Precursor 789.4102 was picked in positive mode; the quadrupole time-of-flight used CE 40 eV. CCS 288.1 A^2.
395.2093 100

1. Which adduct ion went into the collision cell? [2M+H]+
2. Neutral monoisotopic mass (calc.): 394.2005
3. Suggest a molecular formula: C22H26N4O3
4. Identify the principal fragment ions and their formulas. 395.2093 C22H27N4O3+
